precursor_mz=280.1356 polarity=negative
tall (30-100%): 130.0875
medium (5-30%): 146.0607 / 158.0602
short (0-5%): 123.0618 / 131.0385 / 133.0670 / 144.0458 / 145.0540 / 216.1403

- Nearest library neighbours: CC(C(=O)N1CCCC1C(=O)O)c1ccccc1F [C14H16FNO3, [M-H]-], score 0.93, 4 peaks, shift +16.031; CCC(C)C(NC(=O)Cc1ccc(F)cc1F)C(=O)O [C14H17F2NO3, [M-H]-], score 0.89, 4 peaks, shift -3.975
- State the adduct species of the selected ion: [M-H]-
- Formula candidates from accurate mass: C15H20FNO3 (+0.6 ppm), C13H22F3NS (+1.3 ppm), C10H21ClFN5O (+3.6 ppm), C9H21FN5O2P (+4.2 ppm), C13H17F2N5 (-8.3 ppm); 17 CHNOPSFCl formulas within 10 ppm
- Which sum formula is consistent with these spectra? C15H20FNO3
- Assign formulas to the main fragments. 158.0602 C10H8NO-; 146.0607 C9H8NO-; 130.0875 C6H12NO2-
- Compound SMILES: CCC(C)C(NC(=O)C(C)c1ccccc1F)C(=O)O
- Common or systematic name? (2S,3S)-2-[2-(2-fluorophenyl)propanamido]-3-methylpentanoic acid
- MS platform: Bruker timsTOF Pro 2
- Which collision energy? 40 eV
- Collision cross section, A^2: 170.4
